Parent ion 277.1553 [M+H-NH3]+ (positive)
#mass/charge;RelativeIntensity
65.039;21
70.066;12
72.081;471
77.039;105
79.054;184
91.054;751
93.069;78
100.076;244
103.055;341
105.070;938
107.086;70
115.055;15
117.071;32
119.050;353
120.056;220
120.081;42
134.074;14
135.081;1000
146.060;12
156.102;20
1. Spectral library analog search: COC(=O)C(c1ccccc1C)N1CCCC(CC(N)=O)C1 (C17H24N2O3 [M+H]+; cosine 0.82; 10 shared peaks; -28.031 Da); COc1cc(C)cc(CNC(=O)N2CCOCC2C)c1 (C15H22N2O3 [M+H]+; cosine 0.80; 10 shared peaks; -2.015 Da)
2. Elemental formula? C15H23N3O3
3. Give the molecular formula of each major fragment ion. 135.081 C9H11O+; 120.056 C8H8O+; 119.050 C8H7O+; 105.070 C8H9+; 103.055 C8H7+; 100.076 C5H10NO+; 91.054 C7H7+; 72.081 C4H10N+
4. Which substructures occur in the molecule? amide; methoxy; urea; benzene ring
5. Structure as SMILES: COCc1ccc(CNC(=O)NCC(C)(C)C(N)=O)cc1
6. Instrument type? Bruker timsTOF Pro 2
7. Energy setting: 40 eV
8. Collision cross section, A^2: 165.7
